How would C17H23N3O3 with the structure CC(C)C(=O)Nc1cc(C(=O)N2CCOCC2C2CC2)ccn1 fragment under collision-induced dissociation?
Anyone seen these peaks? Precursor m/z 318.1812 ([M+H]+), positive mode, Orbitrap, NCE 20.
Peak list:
121.064 = 27 "C8H9O+"
169.097 = 5
191.081 = 9 "C10H11N2O2+"
209.093 = 5
234.124 = 32 "C12H16N3O2+"
256.145 = 9 "C15H18N3O+"
286.156 = 4
318.181 = 100 "C17H24N3O3+"
